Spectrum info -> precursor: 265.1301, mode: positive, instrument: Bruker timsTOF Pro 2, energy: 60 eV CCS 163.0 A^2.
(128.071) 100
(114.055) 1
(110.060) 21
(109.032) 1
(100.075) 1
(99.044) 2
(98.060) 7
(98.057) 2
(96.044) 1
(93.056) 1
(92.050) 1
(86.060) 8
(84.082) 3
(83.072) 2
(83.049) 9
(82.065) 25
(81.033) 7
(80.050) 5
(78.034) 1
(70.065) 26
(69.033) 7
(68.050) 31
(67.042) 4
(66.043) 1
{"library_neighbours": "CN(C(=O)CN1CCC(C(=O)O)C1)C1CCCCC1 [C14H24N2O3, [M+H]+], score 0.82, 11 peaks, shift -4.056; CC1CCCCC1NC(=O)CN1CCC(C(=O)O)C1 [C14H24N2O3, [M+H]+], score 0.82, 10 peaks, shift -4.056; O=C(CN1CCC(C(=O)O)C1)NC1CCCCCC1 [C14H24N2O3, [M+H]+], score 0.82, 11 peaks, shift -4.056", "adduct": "[M+H]+", "formula": "C12H16N4O3", "fragments": "128.071 C6H10NO2+; 110.060 C6H8NO+; 82.065 C5H8N+; 70.065 C4H8N+; 68.050 C4H6N+", "groups": "carboxylic acid, amide, pyrrolidine", "smiles": "O=C(O)C1CCN(C(=O)Cn2cc(C3CC3)nn2)C1"}
